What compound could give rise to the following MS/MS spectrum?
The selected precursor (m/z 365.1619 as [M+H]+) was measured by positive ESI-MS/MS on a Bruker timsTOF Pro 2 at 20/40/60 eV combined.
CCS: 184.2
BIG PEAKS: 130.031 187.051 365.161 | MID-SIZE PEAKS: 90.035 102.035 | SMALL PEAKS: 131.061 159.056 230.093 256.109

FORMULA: C20H20N4O3
SMILES: Cc1noc(-c2ccccc2C(=O)N2CCN(c3ccccc3O)CC2)n1
